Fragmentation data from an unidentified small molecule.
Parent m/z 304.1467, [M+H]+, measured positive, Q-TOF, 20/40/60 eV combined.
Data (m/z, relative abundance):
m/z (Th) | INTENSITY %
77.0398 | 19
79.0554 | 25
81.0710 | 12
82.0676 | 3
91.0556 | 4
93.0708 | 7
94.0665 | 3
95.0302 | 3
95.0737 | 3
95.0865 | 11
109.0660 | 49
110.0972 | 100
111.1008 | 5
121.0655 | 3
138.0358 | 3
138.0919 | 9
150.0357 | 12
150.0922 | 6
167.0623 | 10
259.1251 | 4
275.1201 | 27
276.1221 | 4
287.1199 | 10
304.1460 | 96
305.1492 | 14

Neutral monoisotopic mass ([M+H]+): 304.1467 - 1.0073 = 303.1394 Da
How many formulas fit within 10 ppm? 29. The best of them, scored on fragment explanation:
C13H19F2N3O3 -0.1 ppm, 69%
C14H23FNO3P -1.8 ppm, 71%
C7H20F2N7O2P +3.3 ppm, 85%
C16H18FN3O2 +3.7 ppm, 83%
C13H22FN3O2S -7.4 ppm, 68%
Tie-break: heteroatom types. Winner C16H18FN3O2 (+3.7 ppm, RDBE 9); runner-up C7H20F2N7O2P needs more element kinds.
Peak-by-peak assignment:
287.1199 C16H16FN2O2+, loss of ammonia (H3N)
275.1201 C15H16FN2O2+, loss of CH3N
167.0623 C8H8FN2O+, loss of C8H11NO
150.0357 C8H5FNO+, loss of C8H14N2O
110.0972 C7H12N+, loss of C9H7FN2O2
95.0865 C7H11+, loss of C9H8FN3O2
81.0710 C6H9+, loss of C10H10FN3O2
Hence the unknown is O=C(NCc1noc2ccc(F)cc12)C1NCC12CCCC2, corresponding to C16H18FN3O2.
